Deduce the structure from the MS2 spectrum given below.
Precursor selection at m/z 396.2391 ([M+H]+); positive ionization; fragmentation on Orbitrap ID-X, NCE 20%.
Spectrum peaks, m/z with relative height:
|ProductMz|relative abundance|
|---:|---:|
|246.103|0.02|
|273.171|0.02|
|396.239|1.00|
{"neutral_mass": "395.2321", "formula": "C22H29N5O2", "rdbe": "11", "groups": "amide, methoxy, benzene ring, piperidine, pyrimidine", "smiles": "COc1cccc(NC(=O)CCC2CCN(c3cc(NC4CC4)ncn3)CC2)c1"}
